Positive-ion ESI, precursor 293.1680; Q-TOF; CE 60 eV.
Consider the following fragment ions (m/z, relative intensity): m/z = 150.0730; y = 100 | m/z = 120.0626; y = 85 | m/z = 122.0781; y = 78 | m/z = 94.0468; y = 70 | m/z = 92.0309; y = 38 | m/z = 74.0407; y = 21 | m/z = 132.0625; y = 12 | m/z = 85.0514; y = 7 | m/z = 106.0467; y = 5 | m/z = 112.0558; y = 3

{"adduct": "[M+H]+", "neutral_mass": "292.1598", "precursor_ion": "C13H23F2N2O3+", "fragments": "150.0730 C6H10F2NO+, 132.0625 C6H8F2N+, 122.0781 C5H10F2N+, 120.0626 C5H8F2N+, 94.0468 C3H6F2N+, 92.0309 C3H4F2N+, 85.0514 C4H7NO+, 74.0407 C3H5FN+", "formula": "C13H22F2N2O3", "rdbe": "3", "groups": "amide; tertiary amine; morpholine", "smiles": "O=C(NCC1CCCCO1)C1COCCN1CC(F)F"}
